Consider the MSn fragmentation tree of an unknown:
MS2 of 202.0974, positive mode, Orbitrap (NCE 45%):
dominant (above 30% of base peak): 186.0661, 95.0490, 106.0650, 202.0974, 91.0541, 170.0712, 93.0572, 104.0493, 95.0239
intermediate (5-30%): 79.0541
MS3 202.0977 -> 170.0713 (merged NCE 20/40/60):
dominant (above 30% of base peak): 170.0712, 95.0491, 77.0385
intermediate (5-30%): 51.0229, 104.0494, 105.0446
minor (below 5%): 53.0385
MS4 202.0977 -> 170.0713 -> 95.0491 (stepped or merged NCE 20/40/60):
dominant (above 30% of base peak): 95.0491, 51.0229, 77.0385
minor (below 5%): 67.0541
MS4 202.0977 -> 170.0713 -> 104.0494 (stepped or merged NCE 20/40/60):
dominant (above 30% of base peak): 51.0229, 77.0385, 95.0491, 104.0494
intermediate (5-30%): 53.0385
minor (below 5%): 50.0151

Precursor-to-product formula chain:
C11H12N3O+ -(CH4O)-> C10H8N3+
- Precursor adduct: [M]+
- Which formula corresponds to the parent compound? C11H12N3O+
- What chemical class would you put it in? Diazines / Pyridazines and derivatives
- Resolved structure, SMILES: COc1cc(N)cn[n+]1-c1ccccc1
- Identity: amezinium
